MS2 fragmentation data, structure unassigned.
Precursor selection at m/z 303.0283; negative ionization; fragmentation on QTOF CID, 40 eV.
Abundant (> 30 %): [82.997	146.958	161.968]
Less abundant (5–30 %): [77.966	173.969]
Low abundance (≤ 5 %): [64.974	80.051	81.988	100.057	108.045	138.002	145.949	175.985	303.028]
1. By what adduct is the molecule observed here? [M-H]-
2. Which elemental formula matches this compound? C11H13FN2O3S2
3. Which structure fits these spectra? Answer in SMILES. c1ccc(S(=O)(=O)NCC(=O)N2CCC=C(F)C2)s1
